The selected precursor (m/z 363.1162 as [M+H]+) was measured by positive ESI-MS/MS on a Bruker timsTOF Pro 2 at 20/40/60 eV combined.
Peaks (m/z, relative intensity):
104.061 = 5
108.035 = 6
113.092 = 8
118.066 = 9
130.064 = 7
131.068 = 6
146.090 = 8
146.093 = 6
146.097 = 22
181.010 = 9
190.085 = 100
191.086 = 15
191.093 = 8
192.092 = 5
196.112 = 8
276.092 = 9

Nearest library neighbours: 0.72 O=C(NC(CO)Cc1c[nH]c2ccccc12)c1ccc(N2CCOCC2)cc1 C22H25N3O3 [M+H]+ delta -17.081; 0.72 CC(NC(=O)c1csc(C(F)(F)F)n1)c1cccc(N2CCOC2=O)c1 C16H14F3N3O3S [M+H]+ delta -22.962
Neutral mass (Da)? 362.1078
What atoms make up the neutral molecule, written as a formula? C18H16F2N2O4
Annotated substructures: amide; phenol; carbamate; benzene ring; aryl fluoride
Structure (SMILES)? C1(=O)OCCN1c1ccc(C(C)NC(=O)c2c(O)cc(F)cc2F)cc1
